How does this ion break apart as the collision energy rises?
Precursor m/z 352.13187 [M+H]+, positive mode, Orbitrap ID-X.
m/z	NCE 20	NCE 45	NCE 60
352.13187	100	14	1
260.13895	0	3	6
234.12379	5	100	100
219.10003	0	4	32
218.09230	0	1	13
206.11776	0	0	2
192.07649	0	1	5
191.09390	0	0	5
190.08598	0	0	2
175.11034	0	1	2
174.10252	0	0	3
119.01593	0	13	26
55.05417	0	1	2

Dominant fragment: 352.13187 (C16H22N3O4S+) at low energy, 234.12379 (C12H16N3O2+) at high energy.
{"fragments": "234.12379 C12H16N3O2+, 219.10003 C11H13N3O2+, 218.09230 C11H12N3O2+, 119.01593 C4H7O2S+", "formula": "C16H21N3O4S", "smiles": "COC(=O)c1cc(C(C)C)nc2c1c(C)nn2C1CCS(=O)(=O)C1"}
